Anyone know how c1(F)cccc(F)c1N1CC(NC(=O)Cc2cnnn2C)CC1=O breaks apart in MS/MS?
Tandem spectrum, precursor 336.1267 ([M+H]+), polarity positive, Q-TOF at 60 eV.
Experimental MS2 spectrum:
#Product m/z|Abundance|label
97.064|8|
113.020|7|C6H3F2+
120.025|22|C7H3FN+
124.051|7|C5H6N3O+
127.036|15|C7H5F2+
128.043|13|
140.031|100|C7H4F2N+
148.031|14|
148.056|21|C9H7FN+
154.047|8|C8H6F2N+
168.062|13|C9H8F2N+
196.058|8|C10H8F2NO+
